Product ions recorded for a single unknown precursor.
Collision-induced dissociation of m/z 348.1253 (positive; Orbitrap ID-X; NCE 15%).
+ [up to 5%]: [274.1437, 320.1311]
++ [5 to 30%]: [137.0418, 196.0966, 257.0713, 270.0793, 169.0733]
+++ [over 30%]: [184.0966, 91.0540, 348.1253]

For [M+H]+ the neutral molecule weighs 348.1253 - 1.0073 = 347.1180.
Taking C18H21NO4S from the 36 candidates at 5 ppm (-3.2 ppm error, RDBE 9).
Annotated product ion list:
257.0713 C11H15NO4S+, loss of C7H7
196.0966 C10H14NO3+, loss of C8H8OS
184.0966 C9H14NO3+, loss of C9H8OS
137.0418 C8H9S+, loss of C10H13NO4
91.0540 C7H7+, loss of C11H15NO4S; benzyl/tropylium
For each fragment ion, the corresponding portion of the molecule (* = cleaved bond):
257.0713 *SCC(=O)Nc1cc(OC)c(OC)c(OC)c1
184.0966 *Nc1cc(OC)c(OC)c(OC)c1
137.0418 *CSCc1ccccc1
91.0540 *Cc1ccccc1
Compound: 2-(benzylsulfanyl)-N-(3,4,5-trimethoxyphenyl)acetamide. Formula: C18H21NO4S. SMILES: O=C(CSCc1ccccc1)Nc1cc(OC)c(OC)c(OC)c1.
